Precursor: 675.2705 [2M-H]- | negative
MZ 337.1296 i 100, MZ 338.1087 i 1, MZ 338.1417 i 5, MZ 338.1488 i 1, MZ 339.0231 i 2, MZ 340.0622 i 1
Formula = C18H18N4O3
Instrument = Bruker timsTOF Pro 2
Collision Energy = 20 eV
